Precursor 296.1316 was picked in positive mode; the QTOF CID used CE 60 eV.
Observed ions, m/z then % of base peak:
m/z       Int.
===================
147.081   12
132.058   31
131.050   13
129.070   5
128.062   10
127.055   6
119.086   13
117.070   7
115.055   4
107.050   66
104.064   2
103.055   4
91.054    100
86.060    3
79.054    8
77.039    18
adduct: [M+H]+
fragments: 147.081 C10H11O+, 132.058 C9H8O+, 131.050 C9H7O+, 128.062 C10H8+, 119.086 C9H11+, 107.050 C7H7O+, 91.054 C7H7+, 77.039 C6H5+
diagnostic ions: 91.054 = benzyl/tropylium, 77.039 = phenyl
formula: C15H21NO3S
groups: amide, benzene ring
smiles: CC(CS(C)=O)C(=O)NC1CCCOc2ccccc21
